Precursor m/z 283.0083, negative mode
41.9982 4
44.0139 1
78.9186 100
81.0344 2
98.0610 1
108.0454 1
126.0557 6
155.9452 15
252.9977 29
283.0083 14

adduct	[M-H]-
neutral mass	284.0160
formula	C11H13BrN2O2
diagnostic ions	78.9186 = bromide, 41.9982 = cyanate
smiles	C1CC1(CCO)NC(=O)c1ccncc1Br
instrument	Orbitrap ID-X
collision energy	merged NCE 20/30/60
